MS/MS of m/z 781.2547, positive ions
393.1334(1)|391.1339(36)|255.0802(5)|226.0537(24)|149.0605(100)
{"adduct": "[2M+H]+", "formula": "C19H22N2O5S", "fragments": "226.0537 C10H12NO3S+, 149.0605 C9H9O2+", "smiles": "c12ccc(CNC(=O)c3cc(C)c(C)c(S(=O)(=O)NC)c3)cc1OCCO2", "instrument": "Bruker timsTOF Pro 2", "collision_energy": "40 eV", "ccs": "278.3"}
